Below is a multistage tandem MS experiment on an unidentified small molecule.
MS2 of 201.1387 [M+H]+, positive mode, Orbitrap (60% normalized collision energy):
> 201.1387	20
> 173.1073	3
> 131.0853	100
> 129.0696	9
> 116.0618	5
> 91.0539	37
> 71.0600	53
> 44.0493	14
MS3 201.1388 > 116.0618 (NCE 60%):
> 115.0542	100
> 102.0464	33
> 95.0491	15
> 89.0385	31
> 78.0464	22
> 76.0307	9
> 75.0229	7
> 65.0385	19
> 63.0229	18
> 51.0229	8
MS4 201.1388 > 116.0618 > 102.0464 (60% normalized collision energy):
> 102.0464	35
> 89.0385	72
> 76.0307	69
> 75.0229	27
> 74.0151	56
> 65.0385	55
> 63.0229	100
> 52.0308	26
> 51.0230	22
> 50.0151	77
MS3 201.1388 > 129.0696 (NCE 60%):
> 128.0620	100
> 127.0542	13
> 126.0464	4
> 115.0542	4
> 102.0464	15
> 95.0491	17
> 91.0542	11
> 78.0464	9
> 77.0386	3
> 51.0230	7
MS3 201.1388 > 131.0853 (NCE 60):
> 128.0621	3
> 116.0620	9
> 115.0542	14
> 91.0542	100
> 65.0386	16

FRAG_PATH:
C13H17N2+ -(C4H9N2)-> C9H8+ -(CH2)-> C8H6+
C13H17N2+ -(C3H8N2)-> C10H9+
C13H17N2+ -(C3H6N2)-> C10H11+
Formula: C13H16N2
Class: Benzenoids > Tetralins
Smiles: c1ccc2c(c1)CCCC2C1=NCCN1
Name: Lopac-T-4264
